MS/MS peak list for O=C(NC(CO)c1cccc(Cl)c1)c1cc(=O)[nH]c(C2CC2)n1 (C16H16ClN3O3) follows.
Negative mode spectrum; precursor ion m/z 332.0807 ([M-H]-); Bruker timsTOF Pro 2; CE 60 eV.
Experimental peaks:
{"ions": [[66.035, 100], [67.029, 7], [133.042, 22], [135.056, 67]]}
Collision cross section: 184.9
